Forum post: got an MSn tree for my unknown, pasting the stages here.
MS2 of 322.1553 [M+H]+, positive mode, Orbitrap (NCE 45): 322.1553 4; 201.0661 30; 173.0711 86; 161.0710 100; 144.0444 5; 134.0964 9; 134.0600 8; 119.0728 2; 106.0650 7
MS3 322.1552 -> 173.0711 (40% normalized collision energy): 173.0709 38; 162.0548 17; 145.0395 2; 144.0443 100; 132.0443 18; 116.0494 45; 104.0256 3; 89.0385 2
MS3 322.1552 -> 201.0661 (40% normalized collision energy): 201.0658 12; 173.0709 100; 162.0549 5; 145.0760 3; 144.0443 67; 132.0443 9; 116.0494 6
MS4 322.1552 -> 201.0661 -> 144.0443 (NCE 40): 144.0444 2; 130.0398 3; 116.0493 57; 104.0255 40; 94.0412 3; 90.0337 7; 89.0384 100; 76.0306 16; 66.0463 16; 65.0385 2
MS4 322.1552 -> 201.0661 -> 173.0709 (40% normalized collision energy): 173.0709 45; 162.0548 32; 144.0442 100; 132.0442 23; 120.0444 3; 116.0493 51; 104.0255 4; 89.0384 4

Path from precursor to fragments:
C19H20N3O2+ -(C9H11NO)-> C10H9N2O+
C19H20N3O2+ -(C8H11N)-> C11H9N2O2+ -(C2H3NO)-> C9H6NO+
C19H20N3O2+ -(C8H11N)-> C11H9N2O2+ -(CO)-> C10H9N2O+
What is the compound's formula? C19H19N3O2
Molecular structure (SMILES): CCc1ccccc1NC(=O)COc1nc(C)nc2ccccc12
